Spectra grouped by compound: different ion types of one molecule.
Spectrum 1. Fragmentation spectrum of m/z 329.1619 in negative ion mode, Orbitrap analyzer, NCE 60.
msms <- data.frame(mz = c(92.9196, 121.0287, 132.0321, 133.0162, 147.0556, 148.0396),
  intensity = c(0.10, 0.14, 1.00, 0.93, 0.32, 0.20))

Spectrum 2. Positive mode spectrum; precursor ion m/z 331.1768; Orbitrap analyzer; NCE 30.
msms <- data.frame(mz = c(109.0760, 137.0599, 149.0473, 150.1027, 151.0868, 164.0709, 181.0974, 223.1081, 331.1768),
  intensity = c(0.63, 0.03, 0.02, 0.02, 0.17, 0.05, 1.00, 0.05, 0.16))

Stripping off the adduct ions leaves 330.1692 from 329.1619 as [M-H]-; 330.1695 from 331.1768 as [M+H]+.
Formula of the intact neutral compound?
C17H22N4O3
What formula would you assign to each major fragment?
from the [M+H]+ precursor, 223.1081 C11H15N2O3+; 181.0974 C9H13N2O2+; 164.0709 C9H10NO2+; 151.0868 C8H11N2O+; 109.0760 C6H9N2+
Annotation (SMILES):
COc1cccc(C=NNC(=O)CCc2c(C)n[nH]c2C)c1OC
